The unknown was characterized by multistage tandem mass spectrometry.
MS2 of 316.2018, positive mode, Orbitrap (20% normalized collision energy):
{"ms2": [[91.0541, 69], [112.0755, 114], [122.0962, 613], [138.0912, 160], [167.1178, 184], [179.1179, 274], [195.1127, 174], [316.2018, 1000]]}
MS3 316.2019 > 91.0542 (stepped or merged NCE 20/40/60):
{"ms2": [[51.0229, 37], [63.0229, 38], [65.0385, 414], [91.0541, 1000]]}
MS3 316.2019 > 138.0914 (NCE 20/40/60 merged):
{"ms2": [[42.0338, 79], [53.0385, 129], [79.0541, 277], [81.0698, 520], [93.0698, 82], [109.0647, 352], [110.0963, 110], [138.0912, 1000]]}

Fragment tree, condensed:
C18H26N3O2+ -(C11H19N3O2)-> C7H7+
C18H26N3O2+ -(C10H14N2O)-> C8H12NO+
Adduct: [M+H]+
Formula: C18H25N3O2
Smiles: CN(Cc1ccccc1)C(=O)CNC(=O)C1CC12CCNCC2
